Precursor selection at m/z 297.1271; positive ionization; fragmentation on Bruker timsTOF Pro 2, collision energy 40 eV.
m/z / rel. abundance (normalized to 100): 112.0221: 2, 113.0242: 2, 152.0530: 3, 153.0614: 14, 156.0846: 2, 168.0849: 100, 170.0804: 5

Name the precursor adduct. [M+H]+
Identify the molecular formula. C14H20N2O3S
Predicted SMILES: c1(CCNC(=O)C2CC2C(=O)O)nc(C(C)(C)C)cs1
Known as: 2-{[2-(4-tert-butyl-1,3-thiazol-2-yl)ethyl]carbamoyl}cyclopropane-1-carboxylic acid
